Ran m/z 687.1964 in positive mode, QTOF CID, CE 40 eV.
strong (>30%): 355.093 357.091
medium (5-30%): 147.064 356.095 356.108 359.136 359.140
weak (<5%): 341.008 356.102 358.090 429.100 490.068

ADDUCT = [2M+Na]+
NEUTRAL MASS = 332.1040
FORMULA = C16H17ClN4O2
FRAGMENTS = 147.064 C5H8N4Na+
GROUPS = amide, benzene ring, aryl chloride
SMILES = O=C(NC1(c2nnc[nH]2)CCC1)C1COc2ccc(Cl)cc2C1
NAME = 6-chloro-N-[1-(4H-1,2,4-triazol-3-yl)cyclobutyl]-3,4-dihydro-2H-1-benzopyran-3-carboxamide
